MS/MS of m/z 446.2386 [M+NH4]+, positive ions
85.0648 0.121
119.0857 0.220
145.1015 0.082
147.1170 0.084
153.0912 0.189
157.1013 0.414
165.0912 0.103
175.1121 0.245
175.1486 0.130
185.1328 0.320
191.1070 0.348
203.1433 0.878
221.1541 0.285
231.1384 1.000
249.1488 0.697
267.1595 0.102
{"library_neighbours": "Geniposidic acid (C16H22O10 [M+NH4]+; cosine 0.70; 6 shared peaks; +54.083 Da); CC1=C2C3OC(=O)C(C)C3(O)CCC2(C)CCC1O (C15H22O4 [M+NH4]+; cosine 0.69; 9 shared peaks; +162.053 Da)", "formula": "C21H32O9", "precursor_ion": "C21H36NO9+", "fragments": "249.1488 C15H21O3+; 231.1384 C15H19O2+; 203.1433 C14H19O+", "class": "Prenol lipids / Terpene glycosides", "smiles": "C=CC1(C)CC(O)C2C(C)C(=O)OC2C1C(C)=COC1OC(CO)C(O)C(O)C1O", "instrument": "Orbitrap ID-X", "collision_energy": "NCE 20"}
